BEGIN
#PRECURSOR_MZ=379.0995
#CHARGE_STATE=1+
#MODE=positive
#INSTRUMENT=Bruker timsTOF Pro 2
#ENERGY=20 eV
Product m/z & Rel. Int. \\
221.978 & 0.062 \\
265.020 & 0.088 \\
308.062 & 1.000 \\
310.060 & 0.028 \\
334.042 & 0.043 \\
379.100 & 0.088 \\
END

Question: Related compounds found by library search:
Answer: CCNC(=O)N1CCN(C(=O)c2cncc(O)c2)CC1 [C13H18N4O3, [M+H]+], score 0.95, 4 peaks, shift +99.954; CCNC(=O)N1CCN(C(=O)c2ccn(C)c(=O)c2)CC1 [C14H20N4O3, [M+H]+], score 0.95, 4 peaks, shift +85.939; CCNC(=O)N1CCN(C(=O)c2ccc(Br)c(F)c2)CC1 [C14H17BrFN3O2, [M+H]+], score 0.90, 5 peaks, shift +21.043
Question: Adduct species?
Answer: [M+H]+
Question: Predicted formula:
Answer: C17H19ClN4O2S
Question: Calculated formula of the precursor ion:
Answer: C17H20ClN4O2S+
Question: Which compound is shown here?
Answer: 4-[2-(4-chlorophenyl)-1,3-thiazole-4-carbonyl]-N-ethylpiperazine-1-carboxamide
Question: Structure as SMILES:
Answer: CCNC(=O)N1CCN(C(=O)c2csc(-c3ccc(Cl)cc3)n2)CC1
